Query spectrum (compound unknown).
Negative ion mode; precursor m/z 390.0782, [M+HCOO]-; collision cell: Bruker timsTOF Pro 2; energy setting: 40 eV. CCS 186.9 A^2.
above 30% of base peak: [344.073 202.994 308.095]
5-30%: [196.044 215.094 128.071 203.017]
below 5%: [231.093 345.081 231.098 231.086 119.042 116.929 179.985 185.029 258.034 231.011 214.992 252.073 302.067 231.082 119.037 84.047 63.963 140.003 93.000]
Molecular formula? C15H20ClNO4S. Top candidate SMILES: CCS(=O)(=O)c1cc(Cl)cc(CNC(=O)C2CCCCO2)c1.
